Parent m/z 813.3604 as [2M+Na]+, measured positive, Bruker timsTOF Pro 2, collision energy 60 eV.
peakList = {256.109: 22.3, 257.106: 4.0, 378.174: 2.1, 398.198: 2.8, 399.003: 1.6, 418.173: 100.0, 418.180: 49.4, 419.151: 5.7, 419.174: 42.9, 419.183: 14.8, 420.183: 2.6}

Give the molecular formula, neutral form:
C22H25N3O4
What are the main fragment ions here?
418.173 C22H25N3NaO4+; 256.109 C14H14N3O2+
Report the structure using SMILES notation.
COCCN(Cc1nc2ccccc2c(=O)[nH]1)C(=O)Cc1cc(C)ccc1OC
